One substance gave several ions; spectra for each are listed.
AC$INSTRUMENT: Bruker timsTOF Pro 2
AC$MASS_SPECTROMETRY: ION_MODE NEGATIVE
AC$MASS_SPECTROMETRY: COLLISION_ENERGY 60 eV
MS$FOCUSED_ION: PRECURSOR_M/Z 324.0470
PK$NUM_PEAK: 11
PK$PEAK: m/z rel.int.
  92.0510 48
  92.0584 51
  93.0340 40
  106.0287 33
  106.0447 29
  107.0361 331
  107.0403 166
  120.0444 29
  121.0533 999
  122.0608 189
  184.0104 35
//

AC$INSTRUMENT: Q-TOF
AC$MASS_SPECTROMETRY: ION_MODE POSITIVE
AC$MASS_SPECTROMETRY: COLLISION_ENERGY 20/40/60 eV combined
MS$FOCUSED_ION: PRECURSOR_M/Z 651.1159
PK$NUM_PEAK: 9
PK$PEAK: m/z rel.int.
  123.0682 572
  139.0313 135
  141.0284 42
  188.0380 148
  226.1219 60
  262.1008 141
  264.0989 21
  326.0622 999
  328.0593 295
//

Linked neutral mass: 325.0543 from 324.0470 as [M-H]-, 325.0543 from 651.1159 as [2M+H]+
formula	C15H16ClNO3S
fragments	from the [2M+H]+ precursor, 326.0622 C15H17ClNO3S+, 188.0380 C7H10NO3S+, 139.0313 C8H8Cl+
smiles	CC(c1ccc(Cl)cc1)S(=O)(=O)Cc1ccn(C)c(=O)c1
